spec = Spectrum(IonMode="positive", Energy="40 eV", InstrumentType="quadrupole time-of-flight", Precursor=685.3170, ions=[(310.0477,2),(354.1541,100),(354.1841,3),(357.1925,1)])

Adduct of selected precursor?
[2M+Na]+
What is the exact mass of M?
331.1644
Give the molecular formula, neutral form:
C16H21N5O3
Composition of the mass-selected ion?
C32H42N10NaO6+
Peak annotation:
354.1541 C16H21N5NaO3+
